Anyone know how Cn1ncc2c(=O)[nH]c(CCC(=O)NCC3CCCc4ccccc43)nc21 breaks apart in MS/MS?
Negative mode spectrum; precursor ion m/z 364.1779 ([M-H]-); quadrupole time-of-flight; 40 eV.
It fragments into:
mass=203.058;height=100.0,mass=175.063;height=96.5,mass=364.179;height=30.1,mass=177.078;height=11.8,mass=220.084;height=6.5,mass=148.039;height=4.0,mass=149.046;height=3.6,mass=162.055;height=3.0
